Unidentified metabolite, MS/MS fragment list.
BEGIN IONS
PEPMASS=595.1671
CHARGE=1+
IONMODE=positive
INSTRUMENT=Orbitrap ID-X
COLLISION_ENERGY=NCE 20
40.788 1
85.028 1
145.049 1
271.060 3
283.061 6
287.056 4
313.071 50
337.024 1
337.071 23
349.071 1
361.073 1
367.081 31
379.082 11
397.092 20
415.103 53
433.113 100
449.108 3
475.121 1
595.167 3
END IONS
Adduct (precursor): [M+H]+. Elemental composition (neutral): C27H30O15. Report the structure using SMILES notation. O=c1cc(-c2ccc(O)cc2)oc2c(C3OC(CO)C(O)C(O)C3OC3OC(CO)C(O)C(O)C3O)c(O)cc(O)c12.
